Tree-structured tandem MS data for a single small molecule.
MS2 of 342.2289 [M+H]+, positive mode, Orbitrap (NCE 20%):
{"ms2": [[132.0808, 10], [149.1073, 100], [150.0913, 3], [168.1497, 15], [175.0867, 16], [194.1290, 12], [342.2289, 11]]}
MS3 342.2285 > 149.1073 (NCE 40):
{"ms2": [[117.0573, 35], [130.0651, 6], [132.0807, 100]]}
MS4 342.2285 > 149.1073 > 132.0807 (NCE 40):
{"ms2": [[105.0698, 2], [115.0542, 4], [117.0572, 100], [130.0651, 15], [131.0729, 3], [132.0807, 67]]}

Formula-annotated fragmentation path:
C19H28N5O+ -(C10H15N3O)-> C9H13N2+ -(H3N)-> C9H10N+
FORMULA: C19H27N5O
SMILES: CCc1c(NC(=O)NC2CCCc3cccnc32)cnn1CC(C)C
